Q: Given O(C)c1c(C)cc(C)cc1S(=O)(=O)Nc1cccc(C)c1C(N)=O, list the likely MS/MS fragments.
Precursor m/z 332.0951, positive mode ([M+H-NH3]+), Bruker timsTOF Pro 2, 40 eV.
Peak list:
TALL (over 30%): [133.0525 [C8H7NO+], 135.0809 [C9H11O+], 210.0916, 224.1075, 225.1144, 238.0863, 252.1021, 253.1098]
Ion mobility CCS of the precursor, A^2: 172.4
